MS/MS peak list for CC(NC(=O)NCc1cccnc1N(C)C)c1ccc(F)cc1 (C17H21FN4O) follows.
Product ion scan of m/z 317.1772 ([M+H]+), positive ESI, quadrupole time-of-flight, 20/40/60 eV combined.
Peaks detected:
m/z:92.050; rel:0.37
m/z:94.065; rel:0.02
m/z:103.055; rel:0.03
m/z:121.076; rel:0.03
m/z:123.061; rel:0.04
m/z:123.092; rel:0.49
m/z:135.093; rel:1.00
m/z:178.098; rel:0.43
m/z:317.178; rel:0.10
